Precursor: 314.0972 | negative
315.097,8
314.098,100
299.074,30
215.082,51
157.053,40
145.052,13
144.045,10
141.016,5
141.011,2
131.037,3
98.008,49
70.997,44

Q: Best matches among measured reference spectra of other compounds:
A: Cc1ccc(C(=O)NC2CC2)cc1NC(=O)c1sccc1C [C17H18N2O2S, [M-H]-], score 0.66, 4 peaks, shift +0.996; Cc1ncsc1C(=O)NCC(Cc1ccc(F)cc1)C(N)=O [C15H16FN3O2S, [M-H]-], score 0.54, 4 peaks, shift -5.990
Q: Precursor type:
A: [M-H]-
Q: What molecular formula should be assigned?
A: C16H17N3O2S
Q: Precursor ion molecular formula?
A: C16H16N3O2S-
Q: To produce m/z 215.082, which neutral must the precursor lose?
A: C4H5NS
Q: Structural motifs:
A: amide, methoxy, benzene ring, indole, thiazole
Q: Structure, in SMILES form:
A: C(CNC(=O)c1scnc1C)c1c[nH]c2cccc(OC)c12
Q: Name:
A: N-[2-(4-methoxy-1H-indol-3-yl)ethyl]-4-methyl-1,3-thiazole-5-carboxamide
Q: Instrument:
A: Bruker timsTOF Pro 2
Q: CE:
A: 20/40/60 eV combined
Q: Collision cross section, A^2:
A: 171.6
